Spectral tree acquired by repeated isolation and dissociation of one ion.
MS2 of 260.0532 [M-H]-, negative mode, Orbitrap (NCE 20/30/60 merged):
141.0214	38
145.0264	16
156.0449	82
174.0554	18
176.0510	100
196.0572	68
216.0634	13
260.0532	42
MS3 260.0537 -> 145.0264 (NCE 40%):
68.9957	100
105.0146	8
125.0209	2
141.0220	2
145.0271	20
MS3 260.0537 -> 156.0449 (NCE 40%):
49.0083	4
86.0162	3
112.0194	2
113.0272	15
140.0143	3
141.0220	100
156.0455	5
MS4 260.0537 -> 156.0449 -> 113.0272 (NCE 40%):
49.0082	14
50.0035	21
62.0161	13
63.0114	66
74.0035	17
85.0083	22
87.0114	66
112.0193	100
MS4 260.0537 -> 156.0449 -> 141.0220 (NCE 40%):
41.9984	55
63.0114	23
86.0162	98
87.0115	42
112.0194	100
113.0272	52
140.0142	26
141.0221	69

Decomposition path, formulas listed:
C11H9F3NO3- -(C4H5NO3)-> C7H4F3-
C11H9F3NO3- -(CH3F3O2)-> C10H6NO- -(C2H3O)-> C8H3N-
C11H9F3NO3- -(CH3F3O2)-> C10H6NO- -(CH3)-> C9H3NO-
Formula: C11H10F3NO3
Smiles: CN(CC(=O)O)C(=O)c1cccc(C(F)(F)F)c1
Name: 2-{N-methyl-1-[3-(trifluoromethyl)phenyl]formamido}acetic acid
